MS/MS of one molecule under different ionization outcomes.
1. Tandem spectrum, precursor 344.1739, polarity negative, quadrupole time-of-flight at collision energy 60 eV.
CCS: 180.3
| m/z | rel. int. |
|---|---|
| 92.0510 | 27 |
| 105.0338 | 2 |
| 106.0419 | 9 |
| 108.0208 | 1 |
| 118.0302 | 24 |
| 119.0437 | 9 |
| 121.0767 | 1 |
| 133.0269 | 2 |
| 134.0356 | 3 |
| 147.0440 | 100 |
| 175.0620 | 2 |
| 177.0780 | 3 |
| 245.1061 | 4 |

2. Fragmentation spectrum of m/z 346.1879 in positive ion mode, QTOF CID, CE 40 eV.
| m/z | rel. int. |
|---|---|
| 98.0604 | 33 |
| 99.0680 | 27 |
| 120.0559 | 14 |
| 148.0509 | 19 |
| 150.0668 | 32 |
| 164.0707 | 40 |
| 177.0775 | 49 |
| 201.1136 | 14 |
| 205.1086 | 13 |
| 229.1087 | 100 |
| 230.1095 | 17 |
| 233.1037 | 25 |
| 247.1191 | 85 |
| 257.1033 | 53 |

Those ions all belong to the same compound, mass 345.1812 from 344.1739 as [M-H]-, 345.1806 from 346.1879 as [M+H]+.
Deduce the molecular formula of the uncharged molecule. C17H23N5O3
Exercise: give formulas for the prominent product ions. from the [M+H]+ precursor, 257.1033 C13H13N4O2+, 247.1191 C12H15N4O2+, 229.1087 C12H13N4O+, 177.0775 C8H9N4O+, 164.0707 C9H10NO2+
Inferred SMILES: O=C(N1CCCC1)C1(O)CCCN(Cc2cc(=O)n3nccc3[nH]2)C1
